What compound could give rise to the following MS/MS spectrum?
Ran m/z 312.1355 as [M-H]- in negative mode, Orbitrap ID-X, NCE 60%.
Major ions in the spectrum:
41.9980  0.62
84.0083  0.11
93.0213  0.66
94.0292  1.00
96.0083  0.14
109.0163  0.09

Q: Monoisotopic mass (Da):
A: 313.1426
Q: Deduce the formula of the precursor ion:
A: C17H18N3O3-
Q: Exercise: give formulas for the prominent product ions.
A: 94.0292 C5H4NO-, 93.0213 C5H3NO-, 41.9980 CNO-
Q: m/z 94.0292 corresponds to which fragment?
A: C5H4NO-
Q: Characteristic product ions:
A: 41.9980 = cyanate
Q: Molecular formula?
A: C17H19N3O3
Q: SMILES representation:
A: O=C(NCC(O)c1ccccn1)c1ccnc(OCC2CC2)c1
